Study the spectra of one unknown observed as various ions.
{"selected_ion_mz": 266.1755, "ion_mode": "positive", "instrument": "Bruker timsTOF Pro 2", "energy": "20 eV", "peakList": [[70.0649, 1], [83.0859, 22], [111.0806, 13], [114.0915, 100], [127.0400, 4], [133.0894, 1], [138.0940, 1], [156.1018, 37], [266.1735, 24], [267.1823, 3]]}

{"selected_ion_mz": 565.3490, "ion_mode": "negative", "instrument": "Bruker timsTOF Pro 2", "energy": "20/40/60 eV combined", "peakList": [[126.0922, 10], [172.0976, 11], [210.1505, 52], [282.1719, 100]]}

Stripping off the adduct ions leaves 283.1788 from 266.1755 as [M+H-H2O]+; 283.1781 from 565.3490 as [2M-H]-.
FORMULA: C15H25NO4
FRAGMENTS: from the [M+H-H2O]+ precursor, 156.1018 C8H14NO2+; 127.0400 C6H7O3+; 114.0915 C6H12NO+; 111.0806 C7H11O+; 83.0859 C6H11+
NAME: 3-{1-cyclohexyl-N-[(oxolan-2-yl)methyl]formamido}propanoic acid
SMILES: O=C(O)CCN(CC1CCCO1)C(=O)C1CCCCC1
